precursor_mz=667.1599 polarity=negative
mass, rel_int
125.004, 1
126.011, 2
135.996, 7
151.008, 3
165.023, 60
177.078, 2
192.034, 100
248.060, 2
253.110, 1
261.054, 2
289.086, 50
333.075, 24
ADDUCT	[2M-H]-
NEUTRAL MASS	334.0833
FORMULA	C15H15ClN4O3
FRAGMENTS	289.086 C14H14ClN4O-; 192.034 C9H7ClN3-
GROUPS	carboxylic acid; amide; benzene ring; pyrrolidine; aryl chloride
SMILES	Cc1nn(-c2cccc(Cl)c2)nc1C(=O)N1CCCC1C(=O)O
INSTRUMENT	Bruker timsTOF Pro 2
COLLISION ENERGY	60 eV
CCS	235.1
